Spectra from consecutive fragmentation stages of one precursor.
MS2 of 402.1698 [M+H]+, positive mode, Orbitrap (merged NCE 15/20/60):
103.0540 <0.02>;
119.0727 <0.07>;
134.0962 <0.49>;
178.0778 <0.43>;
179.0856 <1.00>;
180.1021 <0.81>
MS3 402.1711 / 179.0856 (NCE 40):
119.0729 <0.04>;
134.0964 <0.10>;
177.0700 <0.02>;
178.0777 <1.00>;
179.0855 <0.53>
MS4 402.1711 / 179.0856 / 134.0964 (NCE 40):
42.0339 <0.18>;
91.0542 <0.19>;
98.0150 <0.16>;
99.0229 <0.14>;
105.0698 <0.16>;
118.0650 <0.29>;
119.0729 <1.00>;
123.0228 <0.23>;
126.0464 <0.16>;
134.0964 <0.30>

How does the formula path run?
C25H24NO4+, minus C11H13NO4 gives C14H11+
1. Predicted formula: C25H23NO4
2. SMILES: CN(C(=O)OCC1c2ccccc2-c2ccccc21)C(Cc1ccccc1)C(=O)O
